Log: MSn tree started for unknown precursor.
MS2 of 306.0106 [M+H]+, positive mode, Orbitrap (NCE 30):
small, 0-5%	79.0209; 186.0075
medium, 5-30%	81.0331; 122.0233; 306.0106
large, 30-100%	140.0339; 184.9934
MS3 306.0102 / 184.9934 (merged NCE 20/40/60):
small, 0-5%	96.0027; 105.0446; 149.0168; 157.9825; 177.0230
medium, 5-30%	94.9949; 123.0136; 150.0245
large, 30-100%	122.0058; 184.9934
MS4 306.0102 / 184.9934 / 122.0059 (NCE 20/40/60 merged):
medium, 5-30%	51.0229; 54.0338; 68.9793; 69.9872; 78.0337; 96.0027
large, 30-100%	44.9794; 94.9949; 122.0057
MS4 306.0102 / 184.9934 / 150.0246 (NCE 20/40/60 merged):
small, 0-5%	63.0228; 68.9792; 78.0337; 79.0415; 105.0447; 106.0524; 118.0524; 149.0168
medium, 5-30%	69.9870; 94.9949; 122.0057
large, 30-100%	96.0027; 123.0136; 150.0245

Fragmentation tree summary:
C13H9ClN3O2S+, minus C6H3NO2 gives C7H6ClN2S+, minus Cl gives C7H6N2S+
Q: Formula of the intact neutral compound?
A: C13H8ClN3O2S
Q: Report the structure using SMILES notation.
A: O=C(Nc1nc2c(Cl)cccc2s1)c1ccc[nH]c1=O
